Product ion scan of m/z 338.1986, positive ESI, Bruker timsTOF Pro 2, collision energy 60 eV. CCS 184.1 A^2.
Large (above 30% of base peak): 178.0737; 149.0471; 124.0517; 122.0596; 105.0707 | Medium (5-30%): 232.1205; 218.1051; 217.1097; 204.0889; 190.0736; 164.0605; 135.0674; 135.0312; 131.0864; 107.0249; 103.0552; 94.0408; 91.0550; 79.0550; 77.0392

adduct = [M+H]+
candidate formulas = C19H23N5O (+3.2 ppm), C11H24F5N5O (+3.6 ppm), C13H25F2N5O3 (-3.6 ppm), C18H27NO5 (+7.1 ppm); 21 CHNOPSFCl formulas within 10 ppm
formula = C19H23N5O
groups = benzene ring; piperidine; pyrazole; pyrimidine
smiles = Cc1ccc(CC2CCCN(c3nc4c(cnn4C)c(=O)[nH]3)C2)cc1
